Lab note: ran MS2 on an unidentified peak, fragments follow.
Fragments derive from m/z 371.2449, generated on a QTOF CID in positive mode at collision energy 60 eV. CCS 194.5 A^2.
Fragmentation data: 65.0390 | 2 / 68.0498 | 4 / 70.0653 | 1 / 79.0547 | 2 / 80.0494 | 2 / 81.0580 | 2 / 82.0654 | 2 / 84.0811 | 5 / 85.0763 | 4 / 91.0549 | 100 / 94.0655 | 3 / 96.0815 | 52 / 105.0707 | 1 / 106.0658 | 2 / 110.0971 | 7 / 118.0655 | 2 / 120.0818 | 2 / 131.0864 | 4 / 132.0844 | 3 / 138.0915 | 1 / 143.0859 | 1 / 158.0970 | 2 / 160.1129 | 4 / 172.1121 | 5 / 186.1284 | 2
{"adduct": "[M+H]+", "neutral_mass": "370.2369", "precursor_ion": "C21H31N4O2+", "diagnostic_ions": "91.0549 = benzyl/tropylium", "formula": "C21H30N4O2", "groups": "amide; tertiary amine; benzene ring; pyrrolidine; pyrazole", "smiles": "Cc1nn(C)c(C)c1OCC(=O)NC(C)C1CCN(Cc2ccccc2)C1", "name": "N-[1-(1-benzylpyrrolidin-3-yl)ethyl]-2-[(1,3,5-trimethyl-1H-pyrazol-4-yl)oxy]acetamide"}
